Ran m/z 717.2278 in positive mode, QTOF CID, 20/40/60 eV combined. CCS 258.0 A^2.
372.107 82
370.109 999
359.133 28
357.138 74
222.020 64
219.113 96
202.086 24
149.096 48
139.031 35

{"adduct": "[2M+Na]+", "formula": "C18H21NO4S", "fragments": "370.109 C18H21NNaO4S+, 222.020 C8H9NNaO3S+, 149.096 C10H13O+", "name": "N-[1-(4-ethoxyphenyl)ethyl]-2-methanesulfonylbenzamide", "smiles": "CCOc1ccc(C(C)NC(=O)c2ccccc2S(C)(=O)=O)cc1"}
